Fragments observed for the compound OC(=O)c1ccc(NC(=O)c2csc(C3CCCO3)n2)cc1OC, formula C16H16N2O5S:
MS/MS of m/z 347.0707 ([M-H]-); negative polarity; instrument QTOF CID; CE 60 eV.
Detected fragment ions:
mass 107.0384, i 100, assignment C6H5NO- | mass 118.0283, i 6, assignment C7H4NO- | mass 122.0606, i 26, assignment C7H8NO- | mass 134.0248, i 86, assignment C7H4NO2- | mass 142.0277, i 3 | mass 146.0621, i 4 | mass 151.0278, i 5, assignment C7H5NO3- | mass 154.0333, i 45, assignment C7H8NOS- | mass 162.0012, i 5, assignment C8H4NOS- | mass 172.0301, i 4 | mass 185.0350, i 7 | mass 217.0084, i 7, assignment C10H5N2O2S- | mass 230.0157, i 47 | mass 231.0233, i 8, assignment C11H7N2O2S- | mass 243.0225, i 4, assignment C12H7N2O2S- | mass 255.0234, i 23, assignment C13H7N2O2S- | mass 256.0345, i 8 | mass 257.0390, i 25, assignment C13H9N2O2S- | mass 257.0436, i 4 | mass 287.0499, i 27, assignment C14H11N2O3S-.
Ion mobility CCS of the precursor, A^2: 188.6
